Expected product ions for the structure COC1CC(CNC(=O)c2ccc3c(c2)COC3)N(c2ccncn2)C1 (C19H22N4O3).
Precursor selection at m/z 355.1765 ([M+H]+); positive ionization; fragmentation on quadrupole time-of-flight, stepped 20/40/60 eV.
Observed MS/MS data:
# ProductMz|Abundance|label
355.1773|100.0|C19H23N4O3+
147.0449|41.1|C9H7O2+
119.0501|24.2|C8H7O+
91.0550|19.0|C7H7+
160.0877|15.3|C9H10N3+
192.1139|11.3|C10H14N3O+
152.0828|4.7|C7H10N3O+
137.0588|3.8|
108.0560|2.5|C5H6N3+
Ion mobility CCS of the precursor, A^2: 192.7
